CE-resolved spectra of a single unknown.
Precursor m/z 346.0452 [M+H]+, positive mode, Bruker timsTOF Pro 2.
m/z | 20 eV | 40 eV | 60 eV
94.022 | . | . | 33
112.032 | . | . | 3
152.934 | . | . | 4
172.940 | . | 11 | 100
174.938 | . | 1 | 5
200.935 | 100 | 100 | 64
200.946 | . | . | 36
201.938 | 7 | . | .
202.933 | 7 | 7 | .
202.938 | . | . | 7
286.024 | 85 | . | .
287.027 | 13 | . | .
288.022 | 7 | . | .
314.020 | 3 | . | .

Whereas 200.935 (C7H3BrFO+) is the most intense fragment under gentle conditions, 172.940 (C6H3BrF+) prevails under harsh ones.
1. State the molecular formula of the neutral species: C14H17BrFNO3
2. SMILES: CCC(C)C(NC(=O)c1ccc(F)cc1Br)C(=O)OC
